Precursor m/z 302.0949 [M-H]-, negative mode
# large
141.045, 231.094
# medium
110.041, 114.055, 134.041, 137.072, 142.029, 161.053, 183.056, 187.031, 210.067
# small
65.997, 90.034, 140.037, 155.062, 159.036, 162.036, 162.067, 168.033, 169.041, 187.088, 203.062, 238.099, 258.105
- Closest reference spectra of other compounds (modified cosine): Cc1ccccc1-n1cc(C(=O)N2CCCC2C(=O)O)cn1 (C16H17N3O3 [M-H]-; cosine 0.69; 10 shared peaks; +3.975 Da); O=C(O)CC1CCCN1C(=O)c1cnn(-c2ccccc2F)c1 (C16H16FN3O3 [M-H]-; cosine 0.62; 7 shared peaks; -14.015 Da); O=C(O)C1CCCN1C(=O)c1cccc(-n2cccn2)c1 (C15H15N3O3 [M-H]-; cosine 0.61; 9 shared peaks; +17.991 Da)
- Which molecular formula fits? C15H14FN3O3
- Assign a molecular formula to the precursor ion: C15H13FN3O3-
- Enter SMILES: c1ccc(-n2cc(C(=O)N3CCCC3C(=O)O)cn2)c(F)c1
- Exam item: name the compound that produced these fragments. (2S)-1-[1-(2-fluorophenyl)-1H-pyrazole-4-carbonyl]pyrrolidine-2-carboxylic acid
- Which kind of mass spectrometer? Bruker timsTOF Pro 2
- CE: 40 eV
- CCS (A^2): 170.9
